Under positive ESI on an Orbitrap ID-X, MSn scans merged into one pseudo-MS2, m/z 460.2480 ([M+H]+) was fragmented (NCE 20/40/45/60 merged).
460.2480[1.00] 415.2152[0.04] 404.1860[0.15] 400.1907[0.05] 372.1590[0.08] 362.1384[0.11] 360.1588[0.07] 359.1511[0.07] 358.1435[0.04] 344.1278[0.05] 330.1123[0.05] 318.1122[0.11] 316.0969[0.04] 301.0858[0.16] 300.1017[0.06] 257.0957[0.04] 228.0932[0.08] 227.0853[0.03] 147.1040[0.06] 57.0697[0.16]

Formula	C29H33NO4
Neutral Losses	C4H8 (butene) to 404.1860
Class	Terphenyls
Smiles	CC(C)(C)c1cc(-c2cc(-c3ccc(C(=O)O)cc3)ccc2OCCO)ccc1N1CCCC1
Name	Trifarotene
